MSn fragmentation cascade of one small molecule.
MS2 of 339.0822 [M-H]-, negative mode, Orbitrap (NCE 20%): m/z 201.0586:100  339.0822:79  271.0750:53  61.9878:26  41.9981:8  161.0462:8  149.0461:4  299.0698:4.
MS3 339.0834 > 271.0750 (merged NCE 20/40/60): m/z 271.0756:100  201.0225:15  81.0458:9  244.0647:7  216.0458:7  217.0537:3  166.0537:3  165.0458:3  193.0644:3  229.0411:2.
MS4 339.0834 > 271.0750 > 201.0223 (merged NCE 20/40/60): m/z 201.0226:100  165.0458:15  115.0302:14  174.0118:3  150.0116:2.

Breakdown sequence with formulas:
C15H14ClF2N4O- -(CH2F2O)-> C14H12ClN4-
{"formula": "C15H15ClF2N4O", "smiles": "Cn1ncc(NC(=O)N2CC(c3ccc(Cl)cc3)C2)c1C(F)F"}
